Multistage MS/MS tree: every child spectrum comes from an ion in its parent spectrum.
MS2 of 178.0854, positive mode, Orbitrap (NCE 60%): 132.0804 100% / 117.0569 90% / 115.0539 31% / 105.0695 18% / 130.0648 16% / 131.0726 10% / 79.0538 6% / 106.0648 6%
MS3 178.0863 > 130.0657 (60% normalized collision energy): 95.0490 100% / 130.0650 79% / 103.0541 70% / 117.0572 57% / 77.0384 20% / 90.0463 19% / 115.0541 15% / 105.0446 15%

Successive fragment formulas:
C10H12NO2+ -(CH4O2)-> C9H8N+
- What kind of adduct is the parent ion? [M+H]+
- What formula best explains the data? C10H11NO2
- Enter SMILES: O=C(O)C1CCNc2ccccc21
